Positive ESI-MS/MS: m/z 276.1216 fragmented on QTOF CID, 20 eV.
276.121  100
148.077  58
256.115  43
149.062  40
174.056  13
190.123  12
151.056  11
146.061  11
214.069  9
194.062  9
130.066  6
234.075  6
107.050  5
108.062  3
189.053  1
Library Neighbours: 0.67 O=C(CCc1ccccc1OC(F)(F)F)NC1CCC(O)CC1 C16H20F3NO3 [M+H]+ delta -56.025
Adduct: [M+H]+
Formula: C13H16F3NO2
Groups: amide; benzene ring; trifluoromethyl
Smiles: CC(C)NC(=O)CCc1ccccc1OC(F)(F)F
Name: N-(propan-2-yl)-3-[2-(trifluoromethoxy)phenyl]propanamide
